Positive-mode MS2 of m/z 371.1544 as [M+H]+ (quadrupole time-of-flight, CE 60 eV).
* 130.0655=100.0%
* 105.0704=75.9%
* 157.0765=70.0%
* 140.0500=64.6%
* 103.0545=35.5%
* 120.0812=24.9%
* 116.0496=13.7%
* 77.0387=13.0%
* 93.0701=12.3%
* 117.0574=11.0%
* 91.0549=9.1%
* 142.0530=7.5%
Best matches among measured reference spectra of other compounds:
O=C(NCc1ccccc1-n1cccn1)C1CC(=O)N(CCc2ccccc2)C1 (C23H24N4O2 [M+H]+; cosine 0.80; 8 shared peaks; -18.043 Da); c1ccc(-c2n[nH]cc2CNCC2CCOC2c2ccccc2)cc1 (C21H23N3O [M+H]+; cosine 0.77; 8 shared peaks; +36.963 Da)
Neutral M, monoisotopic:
370.1463
Which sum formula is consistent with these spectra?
C19H22N4O2S
Detected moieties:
secondary amine; sulfonamide; benzene ring; pyrazole
Any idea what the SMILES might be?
CNS(=O)(=O)Cc1ccccc1CNCc1c[nH]nc1-c1ccccc1
Compound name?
N-methyl-1-[2-({[(3-phenyl-1H-pyrazol-4-yl)methyl]amino}methyl)phenyl]methanesulfonamide
